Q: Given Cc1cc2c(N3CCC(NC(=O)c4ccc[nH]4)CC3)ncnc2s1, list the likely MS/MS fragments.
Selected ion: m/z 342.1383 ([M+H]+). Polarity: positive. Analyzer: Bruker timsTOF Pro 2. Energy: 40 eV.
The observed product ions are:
# BIG PEAKS (> 30 %)
249.1176 [C12H17N4S+], 178.0440 [C8H8N3S+]
# MID-SIZE PEAKS (5–30 %)
232.0910 [C12H14N3S+], 275.0972 [C13H15N4OS+], 151.0331 [C7H7N2S+], 94.0289 [C5H4NO+], 251.1142, 204.0594 [C10H10N3S+]
# SMALL PEAKS (≤ 5 %)
180.0397, 166.0440 [C7H8N3S+]
CCS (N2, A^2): 186.3
